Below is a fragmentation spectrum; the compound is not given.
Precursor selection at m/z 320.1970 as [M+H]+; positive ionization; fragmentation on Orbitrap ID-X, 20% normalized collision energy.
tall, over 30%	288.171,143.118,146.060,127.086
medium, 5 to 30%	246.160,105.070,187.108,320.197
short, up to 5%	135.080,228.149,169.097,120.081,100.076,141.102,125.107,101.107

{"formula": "C17H25N3O3", "smiles": "COCc1ccccc1CNC(=O)N1CCCN(C(C)=O)CC1", "name": "4-acetyl-N-{[2-(methoxymethyl)phenyl]methyl}-1,4-diazepane-1-carboxamide"}
